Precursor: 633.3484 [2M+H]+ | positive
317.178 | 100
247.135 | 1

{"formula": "C17H21FN4O", "rdbe": "9", "groups": "amide; benzene ring; aryl fluoride", "smiles": "CCCC(=O)Nc1cc(-c2nnc3n2CCCCC3)ccc1F", "instrument": "Bruker timsTOF Pro 2", "collision_energy": "stepped 20/40/60 eV", "ccs": "250.3"}
